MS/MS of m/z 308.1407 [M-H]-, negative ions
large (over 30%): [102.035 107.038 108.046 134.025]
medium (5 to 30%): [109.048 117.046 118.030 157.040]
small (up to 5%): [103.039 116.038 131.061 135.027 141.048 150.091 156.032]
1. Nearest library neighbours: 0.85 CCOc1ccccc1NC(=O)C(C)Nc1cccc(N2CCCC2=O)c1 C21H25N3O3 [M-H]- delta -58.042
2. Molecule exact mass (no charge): 309.1477
3. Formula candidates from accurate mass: C18H19N3O2 (+0.8 ppm), C8H17F2N9O2 (+2.1 ppm), C12H25Cl2N5 (-2.3 ppm), C15H20FN3O3 (-2.9 ppm), C8H20FN9OS (-5.1 ppm); 26 CHNOPSFCl formulas within 10 ppm
4. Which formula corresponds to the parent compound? C18H19N3O2
5. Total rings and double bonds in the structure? 11
6. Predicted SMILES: CCCOc1ccccc1NC(=O)CNc1ccc(C#N)cc1
7. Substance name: 2-[(4-cyanophenyl)amino]-N-(2-propoxyphenyl)acetamide
8. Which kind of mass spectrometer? Bruker timsTOF Pro 2
9. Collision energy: 40 eV
10. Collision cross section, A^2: 178.7
